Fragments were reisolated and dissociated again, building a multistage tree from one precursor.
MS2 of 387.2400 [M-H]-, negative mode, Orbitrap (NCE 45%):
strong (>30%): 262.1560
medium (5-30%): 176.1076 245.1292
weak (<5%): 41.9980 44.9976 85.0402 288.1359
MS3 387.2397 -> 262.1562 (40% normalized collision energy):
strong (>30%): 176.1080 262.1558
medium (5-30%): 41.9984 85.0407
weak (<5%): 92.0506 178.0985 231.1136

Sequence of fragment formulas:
C21H31N4O3- -(C7H11NO)-> C14H20N3O2-
FORMULA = C21H32N4O3
SMILES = CC(C)(C)C(=O)Nc1ccc(C(=O)NCCNC(=O)NC2CCCCC2)cc1
